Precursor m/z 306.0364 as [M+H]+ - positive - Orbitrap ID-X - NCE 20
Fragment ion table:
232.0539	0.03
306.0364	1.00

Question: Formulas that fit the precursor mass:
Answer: C13H11N3O2S2 (-0.5 ppm), C12H11Cl2F2N3 (-2.2 ppm), C21H7NS (-2.6 ppm), C10H12NO8P (-3.0 ppm); 33 CHNOPSFCl formulas within 5 ppm
Question: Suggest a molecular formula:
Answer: C13H11N3O2S2
Question: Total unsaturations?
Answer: 10
Question: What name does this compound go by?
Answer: 3-[4-(4-methoxyphenyl)-1,3-thiazol-2-yl]-2-thioxoimidazolidin-4-one
Question: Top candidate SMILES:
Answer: S=C1NCC(=O)N1c1nc(-c2ccc(OC)cc2)cs1
